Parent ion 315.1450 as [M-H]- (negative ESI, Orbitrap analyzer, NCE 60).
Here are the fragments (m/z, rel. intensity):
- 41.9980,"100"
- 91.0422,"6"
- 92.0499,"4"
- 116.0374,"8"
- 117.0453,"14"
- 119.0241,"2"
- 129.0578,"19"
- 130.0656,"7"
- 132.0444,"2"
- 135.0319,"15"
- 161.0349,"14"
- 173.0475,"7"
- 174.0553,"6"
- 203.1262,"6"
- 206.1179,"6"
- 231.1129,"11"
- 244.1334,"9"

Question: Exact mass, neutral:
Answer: 316.1535
Question: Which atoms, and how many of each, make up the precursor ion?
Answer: C16H19N4O3-
Question: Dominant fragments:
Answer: 206.1179 C12H16NO2-; 174.0553 C10H8NO2-; 130.0656 C9H8N-; 129.0578 C9H7N-; 92.0499 C6H6N-; 91.0422 C6H5N-; 41.9980 CNO-
Question: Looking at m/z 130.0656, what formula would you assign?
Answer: C9H8N-
Question: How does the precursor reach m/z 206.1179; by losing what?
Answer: C4H3N3O
Question: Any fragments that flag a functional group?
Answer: 41.9980 = cyanate
Question: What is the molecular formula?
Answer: C16H20N4O3
Question: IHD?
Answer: 9
Question: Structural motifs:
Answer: ester; aniline nitrogen; benzene ring
Question: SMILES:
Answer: CCCCCOC(=O)c1ccc(Nc2nc(=O)[nH]nc2C)cc1
